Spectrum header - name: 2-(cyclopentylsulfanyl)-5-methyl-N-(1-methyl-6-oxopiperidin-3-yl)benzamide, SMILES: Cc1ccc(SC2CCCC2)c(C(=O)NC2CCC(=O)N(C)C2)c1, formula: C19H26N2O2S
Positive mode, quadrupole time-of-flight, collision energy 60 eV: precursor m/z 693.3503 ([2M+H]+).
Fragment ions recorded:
m/z 130.087;2 151.021;5(C8H7OS+) 175.059;9(C11H11S+) 191.090;4(C12H15S+) 201.074;100(C13H13S+) 219.083;14(C13H15OS+).
CCS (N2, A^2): 255.0
